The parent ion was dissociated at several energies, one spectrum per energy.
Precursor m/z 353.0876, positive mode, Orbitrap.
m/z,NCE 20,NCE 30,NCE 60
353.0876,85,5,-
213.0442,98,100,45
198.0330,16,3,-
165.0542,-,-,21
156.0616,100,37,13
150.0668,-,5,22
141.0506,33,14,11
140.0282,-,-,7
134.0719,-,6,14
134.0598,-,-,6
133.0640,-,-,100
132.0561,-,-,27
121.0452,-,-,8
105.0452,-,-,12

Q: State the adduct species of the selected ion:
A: [M+H]+
Q: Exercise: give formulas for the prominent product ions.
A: 213.0442 C7H9N4O2S+; 198.0330 C7H8N3O2S+; 156.0616 C8H8F2N+; 141.0506 C8H7F2+; 132.0561 C7H6N3+
Q: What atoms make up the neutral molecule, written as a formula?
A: C15H14F2N4O2S
Q: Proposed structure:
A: CC(NS(=O)(=O)c1cnc2c(cnn2C)c1)c1c(F)cccc1F
